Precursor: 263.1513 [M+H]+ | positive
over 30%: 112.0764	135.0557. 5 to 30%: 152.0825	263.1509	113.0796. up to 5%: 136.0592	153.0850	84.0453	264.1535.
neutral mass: 262.1430
candidate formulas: C10H19FN4O3 (-0.4 ppm), C13H18N4O2 (+4.0 ppm), C8H19ClN8 (+7.3 ppm), C8H18F4N4O (+9.0 ppm), C12H22O6 (+9.1 ppm); 10 CHNOPSFCl formulas within 10 ppm
formula: C13H18N4O2
fragments: 152.0825 C7H10N3O+; 135.0557 C7H7N2O+; 112.0764 C6H10NO+
smiles: CCN1CC(NC(=O)c2cc3n(n2)CCC3)CC1=O
instrument: Bruker timsTOF Pro 2
collision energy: 20 eV
